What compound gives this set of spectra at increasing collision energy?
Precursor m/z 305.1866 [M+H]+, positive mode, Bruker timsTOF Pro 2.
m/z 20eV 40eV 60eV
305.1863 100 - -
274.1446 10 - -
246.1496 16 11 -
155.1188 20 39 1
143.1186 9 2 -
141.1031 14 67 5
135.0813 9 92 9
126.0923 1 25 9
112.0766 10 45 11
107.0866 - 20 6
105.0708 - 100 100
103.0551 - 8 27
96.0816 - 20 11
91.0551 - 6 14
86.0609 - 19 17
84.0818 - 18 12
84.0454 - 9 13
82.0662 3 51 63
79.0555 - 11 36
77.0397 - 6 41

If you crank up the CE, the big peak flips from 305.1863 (C17H25N2O3+) to 105.0708 (C8H9+).
1. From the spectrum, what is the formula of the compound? C17H24N2O3
2. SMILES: N1(C(=O)COc2cccc(C)c2C)CCC(C(=O)NC)CC1
